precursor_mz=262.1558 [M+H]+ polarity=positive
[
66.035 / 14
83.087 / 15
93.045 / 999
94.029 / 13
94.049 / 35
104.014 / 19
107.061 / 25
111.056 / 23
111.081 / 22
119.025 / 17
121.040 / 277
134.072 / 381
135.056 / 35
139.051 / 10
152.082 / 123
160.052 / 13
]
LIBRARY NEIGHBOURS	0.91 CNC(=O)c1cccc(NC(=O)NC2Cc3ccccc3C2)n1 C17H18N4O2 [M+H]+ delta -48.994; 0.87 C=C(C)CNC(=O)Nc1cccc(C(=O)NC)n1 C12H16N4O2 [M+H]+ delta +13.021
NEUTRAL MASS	261.1477
CANDIDATE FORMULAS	C14H19N3O2 (+3.1 ppm), C12H24NO3P (-3.3 ppm), C9H19F4N3O (+8.0 ppm), C7H16FN9O (+9.0 ppm), C11H23N3O2S (-9.9 ppm); 9 CHNOPSFCl formulas within 10 ppm
FORMULA	C14H19N3O2
SMILES	CCCC1CC1C(=O)Nc1cccc(C(=O)NC)n1
INSTRUMENT	Bruker timsTOF Pro 2
COLLISION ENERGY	40 eV
CCS	167.6
